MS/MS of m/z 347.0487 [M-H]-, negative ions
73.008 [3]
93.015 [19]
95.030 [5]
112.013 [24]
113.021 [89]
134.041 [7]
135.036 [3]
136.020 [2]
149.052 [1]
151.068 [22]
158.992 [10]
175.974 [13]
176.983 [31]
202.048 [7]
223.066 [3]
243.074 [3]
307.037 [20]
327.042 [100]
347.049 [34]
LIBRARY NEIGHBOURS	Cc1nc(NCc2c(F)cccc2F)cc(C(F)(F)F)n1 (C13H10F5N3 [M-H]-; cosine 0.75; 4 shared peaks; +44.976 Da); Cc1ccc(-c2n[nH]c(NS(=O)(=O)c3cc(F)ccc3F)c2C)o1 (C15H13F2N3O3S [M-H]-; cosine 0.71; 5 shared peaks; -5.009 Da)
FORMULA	C14H12F4N2O2S
FRAGMENTS	327.042 C14H10F3N2O2S-; 176.983 C6H3F2O2S-; 113.021 C6H3F2-
NAME	N-[2-amino-2-(2,4-difluorophenyl)ethyl]-2,3-difluorobenzene-1-sulfonamide
SMILES	NC(CNS(=O)(=O)c1cccc(F)c1F)c1ccc(F)cc1F
INSTRUMENT	Bruker timsTOF Pro 2
COLLISION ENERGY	20/40/60 eV combined
CCS	170.2
